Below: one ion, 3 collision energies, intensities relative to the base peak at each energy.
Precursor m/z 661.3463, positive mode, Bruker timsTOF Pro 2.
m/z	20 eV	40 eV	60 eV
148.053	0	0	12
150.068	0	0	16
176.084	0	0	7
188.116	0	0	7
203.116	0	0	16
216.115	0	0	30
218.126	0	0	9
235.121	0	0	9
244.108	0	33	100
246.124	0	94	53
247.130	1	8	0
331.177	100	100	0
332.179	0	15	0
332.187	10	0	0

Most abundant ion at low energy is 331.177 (C17H23N4O3+); at high energy it is 244.108 (C13H14N3O2+).
- Which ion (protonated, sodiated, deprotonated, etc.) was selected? [2M+H]+
- Write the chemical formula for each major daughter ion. 331.177 C17H23N4O3+, 246.124 C13H16N3O2+, 244.108 C13H14N3O2+, 216.115 C12H14N3O+
- Predicted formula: C17H22N4O3
- Translate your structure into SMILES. CC(c1nc(-c2cc(CN3CCOCC3)c[nH]c2=O)no1)C1CC1
- Name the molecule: 3-[5-(1-cyclopropylethyl)-1,2,4-oxadiazol-3-yl]-5-[(morpholin-4-yl)methyl]-1,2-dihydropyridin-2-one
